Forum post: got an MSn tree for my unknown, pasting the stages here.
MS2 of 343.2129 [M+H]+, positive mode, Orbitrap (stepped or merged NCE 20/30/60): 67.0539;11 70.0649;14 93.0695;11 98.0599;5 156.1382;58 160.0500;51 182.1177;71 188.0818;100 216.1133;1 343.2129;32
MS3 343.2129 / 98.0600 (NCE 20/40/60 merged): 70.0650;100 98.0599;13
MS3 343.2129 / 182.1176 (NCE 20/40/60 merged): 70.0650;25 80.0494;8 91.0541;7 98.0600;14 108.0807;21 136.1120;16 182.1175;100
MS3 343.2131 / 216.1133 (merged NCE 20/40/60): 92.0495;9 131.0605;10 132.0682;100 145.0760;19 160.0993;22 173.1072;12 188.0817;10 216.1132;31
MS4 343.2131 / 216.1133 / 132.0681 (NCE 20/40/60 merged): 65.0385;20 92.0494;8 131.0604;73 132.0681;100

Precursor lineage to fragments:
C19H27N4O2+, minus C14H19N3O gives C5H8NO+
C19H27N4O2+, minus C9H11N3 gives C10H16NO2+
C19H27N4O2+, minus C7H13NO gives C12H14N3O+, minus C4H6NO gives C8H8N2+
- Which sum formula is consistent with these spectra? C19H26N4O2
- Enter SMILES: CCn1ncc2ccc(NC(=O)N3CCCC3C3CCOCC3)cc21
